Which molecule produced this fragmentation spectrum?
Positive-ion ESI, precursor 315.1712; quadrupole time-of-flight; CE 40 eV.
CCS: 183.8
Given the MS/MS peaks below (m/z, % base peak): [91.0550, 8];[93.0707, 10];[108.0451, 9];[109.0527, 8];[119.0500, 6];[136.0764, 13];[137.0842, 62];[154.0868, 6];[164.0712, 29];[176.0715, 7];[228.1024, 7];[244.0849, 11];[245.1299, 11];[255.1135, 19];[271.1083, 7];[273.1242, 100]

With [M+H]+ as the ion type, we get M = 315.1712 - 1.0073 = 314.1639.
35 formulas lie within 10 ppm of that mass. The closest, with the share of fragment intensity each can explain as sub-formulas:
C11H22N8OS +0.6 ppm, 100%
C18H22N2O3 +2.8 ppm, 100%
C13H23ClN6O +5.5 ppm, 100%
C12H23N6O2P +6.1 ppm, 96%
C11H19FN8O2 +7.7 ppm, 96%
Coverage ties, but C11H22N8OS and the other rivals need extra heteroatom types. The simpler C18H22N2O3 is right (+2.8 ppm; RDBE 9).
Main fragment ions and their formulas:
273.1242 C15H17N2O3+, loss of propene (C3H6)
255.1135 C15H15N2O2+, loss of C3H8O
245.1299 C14H17N2O2+, loss of C4H6O
244.0849 C13H12N2O3+, loss of C5H11
164.0712 C9H10NO2+, loss of C9H13NO
137.0842 C8H11NO+, loss of C10H12NO2
136.0764 C8H10NO+, loss of C10H13NO2
Explained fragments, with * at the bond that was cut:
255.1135 *c1ccc(NC(=O)c2cc(CCC)[nH]c(=O)c2)cc1
244.0849 *Cc1cc(C(=O)Nc2ccc(O*)cc2)cc(=O)[nH]1
164.0712 *C(=O)c1cc(CCC)[nH]c(=O)c1
137.0842 *c1cc(CCC)[nH]c(=O)c1
Formula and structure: C18H22N2O3; CCCc1cc(C(=O)Nc2ccc(OC(C)C)cc2)cc(=O)[nH]1
